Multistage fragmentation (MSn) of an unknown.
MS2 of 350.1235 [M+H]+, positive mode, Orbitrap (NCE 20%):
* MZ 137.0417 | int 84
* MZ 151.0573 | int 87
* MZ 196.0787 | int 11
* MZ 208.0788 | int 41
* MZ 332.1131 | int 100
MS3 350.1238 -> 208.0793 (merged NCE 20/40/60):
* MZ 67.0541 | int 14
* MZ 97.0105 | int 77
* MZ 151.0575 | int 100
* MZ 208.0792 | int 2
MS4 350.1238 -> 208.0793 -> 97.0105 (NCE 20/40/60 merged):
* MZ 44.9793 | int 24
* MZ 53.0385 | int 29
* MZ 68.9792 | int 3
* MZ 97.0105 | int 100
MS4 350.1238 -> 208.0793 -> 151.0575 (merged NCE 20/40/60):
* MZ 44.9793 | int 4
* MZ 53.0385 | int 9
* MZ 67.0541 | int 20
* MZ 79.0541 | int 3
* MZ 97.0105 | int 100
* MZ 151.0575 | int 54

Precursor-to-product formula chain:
C18H24NO2S2+ -(C7H10OS)-> C11H14NOS+ -(C6H9NO)-> C5H5S+
C18H24NO2S2+ -(C7H10OS)-> C11H14NOS+ -(C2H3NO)-> C9H11S+
Formula: C18H23NO2S2
Smiles: CC(O)(CNC(=O)C1(c2cccs2)CCCC1)Cc1ccsc1
